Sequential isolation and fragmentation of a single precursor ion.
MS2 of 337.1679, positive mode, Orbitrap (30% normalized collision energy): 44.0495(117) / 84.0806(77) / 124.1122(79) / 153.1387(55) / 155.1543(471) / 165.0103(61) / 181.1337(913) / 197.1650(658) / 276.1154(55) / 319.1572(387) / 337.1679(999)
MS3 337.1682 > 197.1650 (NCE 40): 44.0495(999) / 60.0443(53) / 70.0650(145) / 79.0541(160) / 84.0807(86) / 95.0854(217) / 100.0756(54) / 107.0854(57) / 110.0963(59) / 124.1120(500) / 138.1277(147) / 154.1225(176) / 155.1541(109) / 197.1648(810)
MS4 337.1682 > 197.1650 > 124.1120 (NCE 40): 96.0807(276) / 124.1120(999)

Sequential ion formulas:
C18H26ClN2O2+ -(C7H5ClO)-> C11H21N2O+ -(C3H7NO)-> C8H14N+
adduct	[M+H]+
formula	C18H25ClN2O2
smiles	CN1CCCC1C1CCCN1C(=O)CC(O)c1ccc(Cl)cc1
